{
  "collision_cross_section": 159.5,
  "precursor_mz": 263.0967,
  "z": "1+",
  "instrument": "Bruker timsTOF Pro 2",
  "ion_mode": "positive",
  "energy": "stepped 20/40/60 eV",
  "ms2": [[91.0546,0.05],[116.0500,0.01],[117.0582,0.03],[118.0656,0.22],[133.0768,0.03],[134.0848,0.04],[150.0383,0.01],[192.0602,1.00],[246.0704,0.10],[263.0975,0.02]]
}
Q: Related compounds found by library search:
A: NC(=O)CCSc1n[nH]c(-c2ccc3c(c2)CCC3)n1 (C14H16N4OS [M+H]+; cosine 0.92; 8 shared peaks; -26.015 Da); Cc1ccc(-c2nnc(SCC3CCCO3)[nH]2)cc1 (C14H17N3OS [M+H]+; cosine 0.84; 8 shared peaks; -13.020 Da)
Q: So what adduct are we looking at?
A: [M+H]+
Q: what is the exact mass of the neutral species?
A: 262.0888
Q: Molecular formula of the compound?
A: C12H14N4OS
Q: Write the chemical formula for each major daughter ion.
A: 246.0704 C12H12N3OS+, 192.0602 C9H10N3S+, 91.0546 C7H7+
Q: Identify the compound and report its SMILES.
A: Cc1ccc(-c2nnc(SCCC(N)=O)[nH]2)cc1
